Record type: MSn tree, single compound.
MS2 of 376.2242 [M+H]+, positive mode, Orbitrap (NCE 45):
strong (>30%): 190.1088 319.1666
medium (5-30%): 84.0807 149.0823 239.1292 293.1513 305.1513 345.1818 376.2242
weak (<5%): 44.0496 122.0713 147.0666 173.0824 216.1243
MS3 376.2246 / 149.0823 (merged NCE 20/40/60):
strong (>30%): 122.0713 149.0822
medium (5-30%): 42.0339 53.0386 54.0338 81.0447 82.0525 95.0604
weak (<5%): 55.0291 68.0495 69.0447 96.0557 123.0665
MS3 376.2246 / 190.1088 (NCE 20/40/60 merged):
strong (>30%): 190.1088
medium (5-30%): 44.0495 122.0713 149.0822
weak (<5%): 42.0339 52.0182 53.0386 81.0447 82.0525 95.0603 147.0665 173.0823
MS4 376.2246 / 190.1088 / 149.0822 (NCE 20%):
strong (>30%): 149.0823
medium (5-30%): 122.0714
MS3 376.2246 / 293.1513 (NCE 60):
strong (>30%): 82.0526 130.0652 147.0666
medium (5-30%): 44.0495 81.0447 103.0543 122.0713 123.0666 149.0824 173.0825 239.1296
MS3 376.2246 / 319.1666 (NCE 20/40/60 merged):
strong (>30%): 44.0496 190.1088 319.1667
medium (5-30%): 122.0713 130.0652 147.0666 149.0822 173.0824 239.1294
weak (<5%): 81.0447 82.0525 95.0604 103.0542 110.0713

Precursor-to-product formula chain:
C21H26N7+, minus C12H14N2 gives C9H12N5+, minus C2H3N gives C7H9N4+
C21H26N7+, minus C5H9N gives C16H17N6+
C21H26N7+, minus C3H7N gives C18H19N6+
{"formula": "C21H25N7", "smiles": "n1c(Nc2cc(C)[nH]n2)cc(N2CCN(C)CC2)nc1C=Cc1ccccc1"}
